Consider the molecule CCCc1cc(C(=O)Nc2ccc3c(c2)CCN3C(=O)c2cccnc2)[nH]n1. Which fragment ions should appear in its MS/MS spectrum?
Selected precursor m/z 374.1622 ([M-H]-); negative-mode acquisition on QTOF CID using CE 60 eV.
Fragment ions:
109.077	999
157.040	646
155.061	400
80.038	333
156.069	313
81.046	307
267.125	252
131.061	172
185.038	167
93.046	164
78.035	118
262.062	82
234.067	78
262.100	56
107.061	55
172.026	53
